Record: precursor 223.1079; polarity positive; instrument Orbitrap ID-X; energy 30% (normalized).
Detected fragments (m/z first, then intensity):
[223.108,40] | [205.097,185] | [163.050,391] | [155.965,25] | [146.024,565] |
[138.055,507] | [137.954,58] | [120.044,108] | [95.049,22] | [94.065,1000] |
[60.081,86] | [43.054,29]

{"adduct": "[M+H]+", "neutral_mass": "222.1004", "formula": "C11H14N2O3", "smiles": "CC(C)NC(=O)Nc1cccc(C(=O)O)c1"}
